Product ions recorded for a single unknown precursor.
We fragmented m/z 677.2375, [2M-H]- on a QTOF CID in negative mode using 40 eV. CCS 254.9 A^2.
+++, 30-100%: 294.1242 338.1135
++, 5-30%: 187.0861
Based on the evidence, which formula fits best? C18H17N3O4
Suggested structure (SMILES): c1ccccc1N1C(=O)C(NC(=O)c2ccc(C(=O)O)nc2)CC1C
